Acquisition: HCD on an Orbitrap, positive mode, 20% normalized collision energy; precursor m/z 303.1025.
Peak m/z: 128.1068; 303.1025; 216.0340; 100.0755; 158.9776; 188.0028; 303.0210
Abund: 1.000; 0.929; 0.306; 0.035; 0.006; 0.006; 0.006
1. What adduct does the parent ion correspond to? [M+H]+
2. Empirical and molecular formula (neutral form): C14H20Cl2N2O
3. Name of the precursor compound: N-(2,6-dichlorobenzyl)-3-(morpholin-4-yl)propan-1-amine
4. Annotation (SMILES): Clc1cccc(Cl)c1CNCCCN1CCOCC1
